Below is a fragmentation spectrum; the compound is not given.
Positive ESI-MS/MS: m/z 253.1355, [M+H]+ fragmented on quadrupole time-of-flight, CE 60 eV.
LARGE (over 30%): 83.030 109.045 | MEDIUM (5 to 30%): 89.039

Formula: C13H17FN2O2
Q: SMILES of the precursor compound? CC1CN(Cc2ccccc2F)CC(C(N)=O)O1
